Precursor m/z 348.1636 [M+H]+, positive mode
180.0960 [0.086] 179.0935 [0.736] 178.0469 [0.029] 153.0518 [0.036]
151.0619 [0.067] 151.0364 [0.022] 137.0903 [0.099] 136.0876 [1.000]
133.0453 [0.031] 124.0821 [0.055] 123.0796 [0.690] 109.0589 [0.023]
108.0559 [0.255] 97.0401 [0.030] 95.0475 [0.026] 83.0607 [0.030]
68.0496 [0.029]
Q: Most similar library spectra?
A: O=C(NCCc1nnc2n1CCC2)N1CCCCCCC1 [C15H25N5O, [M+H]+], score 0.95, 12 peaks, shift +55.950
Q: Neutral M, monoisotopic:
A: 347.1558
Q: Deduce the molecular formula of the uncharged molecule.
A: C17H19F2N5O
Q: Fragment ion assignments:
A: 179.0935 C8H11N4O+, 151.0619 C6H7N4O+, 108.0559 C5H6N3+
Q: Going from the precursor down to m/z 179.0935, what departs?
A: C9H9F2N
Q: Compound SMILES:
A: O=C(NCCc1nnc2n1CCC2)N1CCc2c(F)cc(F)cc2C1
Q: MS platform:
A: Bruker timsTOF Pro 2
Q: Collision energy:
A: 60 eV
Q: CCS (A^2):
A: 185.2
